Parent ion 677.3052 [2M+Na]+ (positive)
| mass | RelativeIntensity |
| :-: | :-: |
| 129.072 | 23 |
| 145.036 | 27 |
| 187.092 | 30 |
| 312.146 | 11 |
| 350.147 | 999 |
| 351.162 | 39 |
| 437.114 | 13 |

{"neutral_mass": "327.1583", "formula": "C18H21N3O3", "smiles": "CCc1cc(C(=O)N2CCC(c3ccccc3C(=O)O)CC2)n[nH]1", "instrument": "Bruker timsTOF Pro 2", "collision_energy": "60 eV", "ccs": "253.8"}
